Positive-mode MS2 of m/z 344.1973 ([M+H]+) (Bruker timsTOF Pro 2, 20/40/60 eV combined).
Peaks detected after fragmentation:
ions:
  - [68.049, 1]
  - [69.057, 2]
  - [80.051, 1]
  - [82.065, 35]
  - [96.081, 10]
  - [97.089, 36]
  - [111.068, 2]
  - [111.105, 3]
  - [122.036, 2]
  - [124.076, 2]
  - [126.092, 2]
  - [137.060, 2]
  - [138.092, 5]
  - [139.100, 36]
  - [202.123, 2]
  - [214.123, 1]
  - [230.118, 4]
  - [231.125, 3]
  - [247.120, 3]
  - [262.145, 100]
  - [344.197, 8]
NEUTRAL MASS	343.1896
PRECURSOR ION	C19H26N3O3+
FRAGMENTS	262.145 C15H20NO3+; 231.125 C14H17NO2+; 230.118 C14H16NO2+; 139.100 C8H13NO+; 138.092 C8H12NO+; 97.089 C6H11N+; 96.081 C6H10N+; 82.065 C5H8N+
FORMULA	C19H25N3O3
RDBE	9
GROUPS	amide; methoxy; benzene ring; piperidine; pyrazole
SMILES	COc1ccccc1OCC(=O)N1CCCCC1Cn1cc(C)cn1
